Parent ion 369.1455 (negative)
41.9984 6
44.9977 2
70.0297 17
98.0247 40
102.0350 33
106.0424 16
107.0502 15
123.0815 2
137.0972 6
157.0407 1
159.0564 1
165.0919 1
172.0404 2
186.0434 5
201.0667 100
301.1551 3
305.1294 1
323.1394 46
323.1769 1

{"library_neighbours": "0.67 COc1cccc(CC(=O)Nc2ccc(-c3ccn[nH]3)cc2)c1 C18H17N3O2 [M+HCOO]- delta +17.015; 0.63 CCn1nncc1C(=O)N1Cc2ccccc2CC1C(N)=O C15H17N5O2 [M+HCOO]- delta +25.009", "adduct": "[M+HCOO]-", "formula": "C19H20N2O3", "precursor_ion": "C20H21N2O5-", "fragments": "323.1394 C19H19N2O3-; 201.0667 C11H9N2O2-; 102.0350 C7H4N-; 98.0247 C4H4NO2-; 70.0297 C3H4NO-", "diagnostic_ions": "41.9984 = cyanate", "rdbe": "11", "smiles": "COc1ccc(CC(C)(O)CNC(=O)c2cccc(C#N)c2)cc1", "instrument": "Orbitrap ID-X, MSn scans merged into one pseudo-MS2", "collision_energy": "stepped or merged NCE 15/20/40/60"}
